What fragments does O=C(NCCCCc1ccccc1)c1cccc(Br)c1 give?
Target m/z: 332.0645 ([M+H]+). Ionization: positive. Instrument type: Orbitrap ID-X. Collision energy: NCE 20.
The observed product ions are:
<peaks>
* 91.054 / 56 (C7H7+)
* 182.944 / 1000 (C7H4BrO+)
* 199.971 / 69 (C7H7BrNO+)
* 332.065 / 574 (C17H19BrNO+)
</peaks>
